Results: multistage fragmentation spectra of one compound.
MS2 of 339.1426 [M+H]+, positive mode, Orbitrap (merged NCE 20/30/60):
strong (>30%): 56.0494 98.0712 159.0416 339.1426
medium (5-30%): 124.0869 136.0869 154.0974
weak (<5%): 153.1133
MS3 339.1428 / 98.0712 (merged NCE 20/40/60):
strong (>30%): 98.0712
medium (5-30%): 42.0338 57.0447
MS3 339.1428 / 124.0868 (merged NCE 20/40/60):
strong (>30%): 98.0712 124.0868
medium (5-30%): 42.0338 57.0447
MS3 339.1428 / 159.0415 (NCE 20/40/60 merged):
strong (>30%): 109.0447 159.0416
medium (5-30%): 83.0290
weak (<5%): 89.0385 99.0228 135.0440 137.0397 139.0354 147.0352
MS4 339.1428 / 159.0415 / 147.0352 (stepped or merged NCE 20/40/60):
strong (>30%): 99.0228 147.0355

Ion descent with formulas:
C16H18F3N4O+, minus C12H10F3NO gives C4H8N3+
C16H18F3N4O+, minus C10H8F3NO gives C6H10N3+
C16H18F3N4O+, minus C8H12N4O gives C8H6F3+
Formula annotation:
C16H17F3N4O
Inferred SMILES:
C(F)(F)(F)c1ccccc1CC(=O)N1CC(n2nc(C)nc2C)C1
